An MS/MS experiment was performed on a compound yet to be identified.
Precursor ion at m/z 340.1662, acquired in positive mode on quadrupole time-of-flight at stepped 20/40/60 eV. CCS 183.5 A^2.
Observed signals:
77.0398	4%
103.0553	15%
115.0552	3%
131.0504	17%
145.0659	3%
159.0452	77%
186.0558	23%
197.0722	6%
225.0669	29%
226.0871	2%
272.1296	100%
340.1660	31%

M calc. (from [M+H]+): 340.1662 - 1.0073 = 339.1589 Da
The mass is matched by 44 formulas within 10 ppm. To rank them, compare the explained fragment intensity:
C19H21N3O3 +1.9 ppm, 99%
C12H18FN9O2 +6.4 ppm, 98%
C12H21N9OS -0.2 ppm, 96%
Result: C19H21N3O3 (+1.9 ppm, RDBE 11). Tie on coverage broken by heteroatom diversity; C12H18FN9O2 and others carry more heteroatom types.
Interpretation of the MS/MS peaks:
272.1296 C16H18NO3+, loss of C3H4N2
225.0669 C13H9N2O2+, loss of C6H13NO
197.0722 C12H9N2O+, loss of C7H13NO2
186.0558 C11H8NO2+, loss of C8H14N2O
159.0452 C10H7O2+, loss of C9H15N3O
131.0504 C9H7O+, loss of C10H15N3O2
103.0553 C8H7+, loss of C11H15N3O3
77.0398 C6H5+, loss of C13H17N3O3; phenyl
Substructures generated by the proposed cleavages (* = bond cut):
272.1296 *Cc1c(C(=O)N2CC(C)(OCC)C2)oc2ccccc12
225.0669 *C(=O)c1oc2ccccc2c1Cn1cccn1
197.0722 *c1oc2ccccc2c1Cn1cccn1
159.0452 *Cc1c(C(*)=O)oc2ccccc12
Assigned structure CCOC1(C)CN(C(=O)c2oc3ccccc3c2Cn2cccn2)C1; molecular formula C19H21N3O3.
